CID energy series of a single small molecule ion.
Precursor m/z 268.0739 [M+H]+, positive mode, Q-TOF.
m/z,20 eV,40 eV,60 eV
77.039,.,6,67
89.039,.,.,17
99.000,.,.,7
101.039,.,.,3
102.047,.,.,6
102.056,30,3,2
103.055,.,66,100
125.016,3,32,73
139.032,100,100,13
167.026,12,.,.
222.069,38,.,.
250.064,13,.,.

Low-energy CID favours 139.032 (C8H8Cl+), whereas high-energy CID favours 103.055 (C8H7+).
FORMULA: C13H14ClNO3
SMILES: O=C(CCc1ccccc1Cl)NC1(C(=O)O)CC1
NAME: 1-[3-(2-chlorophenyl)propanamido]cyclopropane-1-carboxylic acid
